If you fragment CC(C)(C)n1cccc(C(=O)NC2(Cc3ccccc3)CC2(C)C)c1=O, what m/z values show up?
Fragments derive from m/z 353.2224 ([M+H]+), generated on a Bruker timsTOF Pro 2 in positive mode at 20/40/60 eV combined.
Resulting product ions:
70.0653:3 84.0808:5[C5H10N+] 85.0887:6[C5H11N+] 91.0545:14[C7H7+] 94.0290:19[C5H4NO+] 103.0545:3[C8H7+] 115.0544:3[C9H7+] 117.0704:16[C9H9+] 120.0813:16[C8H10N+] 122.0242:100[C6H4NO2+] 134.0970:7[C9H12N+] 139.0509:22[C6H7N2O2+] 159.1176:10[C12H15+] 176.1443:84[C12H18N+] 223.0870:4[C14H11N2O+] 241.0978:24[C14H13N2O2+] 279.1492:5[C18H19N2O+] 297.1605:66[C18H21N2O2+] 353.2221:4[C22H29N2O2+]
Ion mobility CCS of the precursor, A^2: 186.9
